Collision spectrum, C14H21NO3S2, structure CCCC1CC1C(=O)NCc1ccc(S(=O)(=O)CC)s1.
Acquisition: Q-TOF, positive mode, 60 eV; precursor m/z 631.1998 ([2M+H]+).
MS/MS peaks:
high (30-100%): 111.0815	113.0063	189.0045
mid (5-30%): 83.0864	112.0228
low (0-5%): 77.0068
